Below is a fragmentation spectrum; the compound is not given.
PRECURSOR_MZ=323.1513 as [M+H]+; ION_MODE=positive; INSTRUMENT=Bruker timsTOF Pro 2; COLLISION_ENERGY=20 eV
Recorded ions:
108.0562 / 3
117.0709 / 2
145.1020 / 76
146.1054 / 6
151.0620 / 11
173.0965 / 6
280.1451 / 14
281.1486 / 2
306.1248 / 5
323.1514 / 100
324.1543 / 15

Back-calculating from [M+H]+, 323.1513 - 1.0073 yields a neutral mass of 322.1440 Da.
Tolerance 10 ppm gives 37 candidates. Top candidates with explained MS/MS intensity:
C15H19FN4O3 -0.3 ppm, 87%
C9H20FN8O2P +2.9 ppm, 87%
C18H18N4O2 +3.3 ppm, 87%
Result: C18H18N4O2 (+3.3 ppm, RDBE 12). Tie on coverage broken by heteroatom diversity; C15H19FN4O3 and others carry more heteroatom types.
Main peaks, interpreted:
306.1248 C18H16N3O2+, loss of ammonia (H3N)
280.1451 C17H18N3O+, loss of isocyanic acid (CHNO)
151.0620 C6H7N4O+, loss of C12H12O
145.1020 C11H13+, loss of C7H6N4O2
Annotation: NC(=O)c1c[nH]c(-c2noc(C3CCc4ccccc4CC3)n2)c1, C18H18N4O2
